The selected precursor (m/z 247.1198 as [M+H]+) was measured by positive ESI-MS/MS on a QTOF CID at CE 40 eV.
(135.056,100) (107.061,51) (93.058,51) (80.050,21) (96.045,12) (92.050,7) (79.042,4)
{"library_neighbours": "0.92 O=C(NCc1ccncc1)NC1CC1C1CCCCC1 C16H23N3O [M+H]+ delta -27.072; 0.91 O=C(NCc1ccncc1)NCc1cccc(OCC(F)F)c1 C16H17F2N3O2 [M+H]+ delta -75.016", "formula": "C12H14N4O2", "smiles": "Cc1cc(CNC(=O)NCc2ccncc2)on1"}
